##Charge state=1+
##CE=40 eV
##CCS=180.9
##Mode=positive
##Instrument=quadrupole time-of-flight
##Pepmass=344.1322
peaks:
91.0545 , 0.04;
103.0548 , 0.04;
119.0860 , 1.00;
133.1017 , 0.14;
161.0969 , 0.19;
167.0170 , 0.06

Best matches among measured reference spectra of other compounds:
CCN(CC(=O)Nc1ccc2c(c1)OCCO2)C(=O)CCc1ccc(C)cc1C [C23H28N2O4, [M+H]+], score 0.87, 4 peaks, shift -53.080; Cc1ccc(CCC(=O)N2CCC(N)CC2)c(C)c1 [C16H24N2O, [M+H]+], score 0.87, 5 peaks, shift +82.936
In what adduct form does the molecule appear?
[M+H]+
Formula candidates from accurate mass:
C10H23FN5O3PS (+1.7 ppm), C19H21NO3S (+2.1 ppm), C12H26NO6PS (+9.0 ppm), C17H20F3NOS (+9.2 ppm); 63 CHNOPSFCl formulas within 10 ppm
Which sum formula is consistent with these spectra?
C19H21NO3S
Write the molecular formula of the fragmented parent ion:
C19H22NO3S+
Assigned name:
3-(2,4-dimethylphenyl)-N-(1,1-dioxo-2,3-dihydro-1lambda6-benzothiophen-3-yl)propanamide
Candidate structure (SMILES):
Cc1ccc(CCC(=O)NC2CS(=O)(=O)c3ccccc32)c(C)c1
